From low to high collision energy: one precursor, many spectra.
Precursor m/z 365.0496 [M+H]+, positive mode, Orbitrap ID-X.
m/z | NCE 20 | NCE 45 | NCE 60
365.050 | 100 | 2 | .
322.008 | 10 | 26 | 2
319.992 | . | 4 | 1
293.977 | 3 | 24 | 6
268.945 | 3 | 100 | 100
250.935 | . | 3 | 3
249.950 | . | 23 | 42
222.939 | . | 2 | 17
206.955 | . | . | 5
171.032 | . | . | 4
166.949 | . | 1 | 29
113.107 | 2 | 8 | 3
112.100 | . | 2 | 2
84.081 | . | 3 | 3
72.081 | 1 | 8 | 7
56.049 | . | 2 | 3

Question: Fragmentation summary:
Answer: 322.008 C14H13BrNO3+; 293.977 C12H9BrNO3+; 249.950 C10H5BrNO2+; 222.939 C9H4BrO2+
Question: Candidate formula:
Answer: C16H17BrN2O3
Question: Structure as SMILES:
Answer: CCN1CCN(C(=O)c2cc3cc(Br)ccc3oc2=O)CC1
